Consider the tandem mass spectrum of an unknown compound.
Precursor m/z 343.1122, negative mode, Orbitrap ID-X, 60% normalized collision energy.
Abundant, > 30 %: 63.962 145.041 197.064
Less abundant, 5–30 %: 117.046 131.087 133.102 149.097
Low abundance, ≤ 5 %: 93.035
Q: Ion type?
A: [M-H]-
Q: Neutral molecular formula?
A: C18H20N2O3S
Q: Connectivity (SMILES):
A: CCC(C)c1ccc(S(=O)(=O)N2CC(=O)Nc3ccccc32)cc1
Q: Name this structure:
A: 4-[(4-sec-butylphenyl)sulfonyl]-3,4-dihydro-2(1H)-quinoxalinone
